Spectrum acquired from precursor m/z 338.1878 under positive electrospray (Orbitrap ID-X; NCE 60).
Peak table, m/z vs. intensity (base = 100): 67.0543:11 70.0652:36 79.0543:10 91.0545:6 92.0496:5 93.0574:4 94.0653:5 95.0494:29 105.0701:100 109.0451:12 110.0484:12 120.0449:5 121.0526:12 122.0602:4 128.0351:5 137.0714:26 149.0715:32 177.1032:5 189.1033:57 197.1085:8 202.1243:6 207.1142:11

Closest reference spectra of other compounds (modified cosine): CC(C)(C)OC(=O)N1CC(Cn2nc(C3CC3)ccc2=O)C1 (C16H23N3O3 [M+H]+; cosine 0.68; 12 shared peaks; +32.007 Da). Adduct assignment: [M+H]+. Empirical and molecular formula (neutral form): C20H23N3O2. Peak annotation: 189.1033 C11H13N2O+, 105.0701 C8H9+, 70.0652 C4H8N+. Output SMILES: Cc1ccccc1CC(=O)N1CC(Cn2nc(C3CC3)ccc2=O)C1.
